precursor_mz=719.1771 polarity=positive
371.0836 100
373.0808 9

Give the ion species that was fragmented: [2M+Na]+
Anyone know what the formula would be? C17H17FN2O3S
Instrument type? Bruker timsTOF Pro 2
Which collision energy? stepped 20/40/60 eV
Collision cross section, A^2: 248.3
